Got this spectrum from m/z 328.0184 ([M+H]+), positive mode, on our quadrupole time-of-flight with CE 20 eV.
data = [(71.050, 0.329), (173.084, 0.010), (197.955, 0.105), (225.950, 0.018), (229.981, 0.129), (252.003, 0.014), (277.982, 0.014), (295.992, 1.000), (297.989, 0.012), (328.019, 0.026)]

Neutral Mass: 327.0106
Formula: C13H14BrNO4
Fragments: 295.992 C12H11BrNO3+, 229.981 C8H9BrNO2+, 197.955 C7H5BrNO+, 71.050 C4H7O+
Name: methyl 4-bromo-2-(oxolane-2-amido)benzoate
Smiles: COC(=O)c1ccc(Br)cc1NC(=O)C1CCCO1
